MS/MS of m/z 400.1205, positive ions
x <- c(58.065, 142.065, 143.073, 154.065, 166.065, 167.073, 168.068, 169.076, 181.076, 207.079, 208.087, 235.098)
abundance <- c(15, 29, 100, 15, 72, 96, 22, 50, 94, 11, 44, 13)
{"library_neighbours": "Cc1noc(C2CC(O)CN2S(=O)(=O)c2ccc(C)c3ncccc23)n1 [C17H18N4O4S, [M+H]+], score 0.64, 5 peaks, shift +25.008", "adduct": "[M+H]+", "formula": "C22H14FN5O2", "smiles": "O=C(O)c1ccc(-c2cnc3ncc(Cc4ccc5ncccc5c4)n3n2)cc1F", "instrument": "Orbitrap ID-X", "collision_energy": "NCE 60"}
